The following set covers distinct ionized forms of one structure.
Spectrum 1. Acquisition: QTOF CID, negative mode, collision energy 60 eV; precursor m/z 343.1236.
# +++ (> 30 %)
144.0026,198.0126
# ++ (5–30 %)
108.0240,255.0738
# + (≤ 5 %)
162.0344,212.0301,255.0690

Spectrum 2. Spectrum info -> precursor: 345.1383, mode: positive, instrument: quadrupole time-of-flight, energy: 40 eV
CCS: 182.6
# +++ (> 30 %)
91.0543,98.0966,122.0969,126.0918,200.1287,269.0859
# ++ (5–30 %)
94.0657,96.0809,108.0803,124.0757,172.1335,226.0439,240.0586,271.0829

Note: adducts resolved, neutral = 344.1309 from 343.1236 as [M-H]-, 344.1310 from 345.1383 as [M+H]+.
FORMULA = C16H22ClFN2O3
FRAGMENTS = from the [M+H]+ precursor, 269.0859 C13H15ClFN2O+; 200.1287 C10H18NO3+; 126.0918 C7H12NO+; 122.0969 C8H12N+; 98.0966 C6H12N+
SMILES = COCC(O)CN1CCC(C(=O)Nc2ccc(F)c(Cl)c2)CC1
